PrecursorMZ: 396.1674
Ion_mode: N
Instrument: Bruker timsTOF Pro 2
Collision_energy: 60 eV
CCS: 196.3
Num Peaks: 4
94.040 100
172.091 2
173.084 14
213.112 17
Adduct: [M+HCOO]-
Formula: C19H21N5O2
Smiles: Cn1ccc2ccc(C(=O)NC3CCOCC3Nc3ccncn3)cc21
